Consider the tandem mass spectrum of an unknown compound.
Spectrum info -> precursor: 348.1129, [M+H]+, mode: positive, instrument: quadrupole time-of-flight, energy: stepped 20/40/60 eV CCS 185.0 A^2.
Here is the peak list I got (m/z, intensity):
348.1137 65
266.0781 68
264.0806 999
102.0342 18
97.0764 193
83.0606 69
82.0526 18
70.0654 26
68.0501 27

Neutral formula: C15H17N5O3S
Identify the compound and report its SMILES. Cc1nc(CN2CCN(S(=O)(=O)c3ccc(C#N)cc3)CC2)no1
